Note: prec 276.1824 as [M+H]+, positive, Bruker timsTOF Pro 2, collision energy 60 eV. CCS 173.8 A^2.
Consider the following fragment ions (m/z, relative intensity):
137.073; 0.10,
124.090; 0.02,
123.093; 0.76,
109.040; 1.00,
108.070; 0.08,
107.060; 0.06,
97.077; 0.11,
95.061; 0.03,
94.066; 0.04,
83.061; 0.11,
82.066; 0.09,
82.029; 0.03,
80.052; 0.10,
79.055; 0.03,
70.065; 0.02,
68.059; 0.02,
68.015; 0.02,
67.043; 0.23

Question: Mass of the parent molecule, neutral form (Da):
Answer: 275.1746
Question: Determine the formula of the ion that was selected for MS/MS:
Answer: C14H22N5O+
Question: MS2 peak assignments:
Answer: 137.073 C7H9N2O+; 123.093 C7H11N2+; 109.040 C5H5N2O+; 97.077 C5H9N2+; 83.061 C4H7N2+
Question: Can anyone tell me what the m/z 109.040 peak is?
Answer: C5H5N2O+
Question: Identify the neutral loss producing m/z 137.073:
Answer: C7H13N3
Question: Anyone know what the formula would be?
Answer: C14H21N5O
Question: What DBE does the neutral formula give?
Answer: 7
Question: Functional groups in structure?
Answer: amide, pyrazole
Question: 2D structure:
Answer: CCn1ncc(C(=O)NC(C)c2c(C)n[nH]c2C)c1C
